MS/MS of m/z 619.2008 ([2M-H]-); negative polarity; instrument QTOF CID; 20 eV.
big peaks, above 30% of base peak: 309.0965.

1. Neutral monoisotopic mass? 310.1041
2. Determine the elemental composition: C14H13F3N4O
